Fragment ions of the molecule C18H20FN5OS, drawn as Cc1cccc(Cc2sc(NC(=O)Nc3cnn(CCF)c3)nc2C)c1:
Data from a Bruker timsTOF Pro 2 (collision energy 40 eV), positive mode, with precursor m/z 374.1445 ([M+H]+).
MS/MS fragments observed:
105.0709 (14), 130.0783 (4, C5H9FN3+), 219.0957 (100), 245.0747 (52, C13H13N2OS+)
